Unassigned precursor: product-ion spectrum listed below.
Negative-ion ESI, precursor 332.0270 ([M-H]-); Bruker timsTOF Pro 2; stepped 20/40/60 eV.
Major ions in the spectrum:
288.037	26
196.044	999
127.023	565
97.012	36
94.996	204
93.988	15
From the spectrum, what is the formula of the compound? C12H15NO6S2. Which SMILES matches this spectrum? C(=O)(O)C1CS(=O)(=O)CCN1C(=O)c1cc(COC)cs1.
